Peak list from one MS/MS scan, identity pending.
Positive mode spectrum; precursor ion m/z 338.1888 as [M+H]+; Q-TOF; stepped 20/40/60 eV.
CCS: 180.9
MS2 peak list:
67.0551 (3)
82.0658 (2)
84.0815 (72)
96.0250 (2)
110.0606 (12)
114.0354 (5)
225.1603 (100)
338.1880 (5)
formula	C17H24FN3O3
name	N-(4,4-dimethyloxolan-3-yl)-4-[(3-fluoropyridin-2-yl)oxy]piperidine-1-carboxamide
smiles	CC1(C)COCC1NC(=O)N1CCC(Oc2ncccc2F)CC1
